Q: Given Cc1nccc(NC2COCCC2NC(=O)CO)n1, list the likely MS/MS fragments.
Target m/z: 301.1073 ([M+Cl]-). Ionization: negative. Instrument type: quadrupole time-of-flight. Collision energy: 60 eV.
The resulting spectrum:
M/Z: 93.0449, 96.0436, 107.0608, 108.0554, 134.0705, 148.0855, 160.0866, 207.1260
height: 5, 10, 18, 100, 15, 6, 8, 13
assignment: C5H5N2-, C5H6NO-, C6H7N2-, C5H6N3-, C7H8N3-, C5H12N2O3-, C9H10N3-, C10H15N4O-
Ion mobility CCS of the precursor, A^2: 168.7
